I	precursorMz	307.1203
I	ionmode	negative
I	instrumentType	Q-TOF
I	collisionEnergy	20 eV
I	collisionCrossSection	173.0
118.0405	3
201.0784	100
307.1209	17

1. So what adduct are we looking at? [M-H]-
2. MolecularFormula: C17H16N4O2
3. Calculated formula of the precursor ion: C17H15N4O2-
4. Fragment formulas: 201.0784 C10H9N4O-, 118.0405 C6H4N3-
5. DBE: 12
6. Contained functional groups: amide, benzene ring, pyridine, imidazole
7. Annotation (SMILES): CC1COc2ccccc2CN1C(=O)c1ccc2nc[nH]c2n1
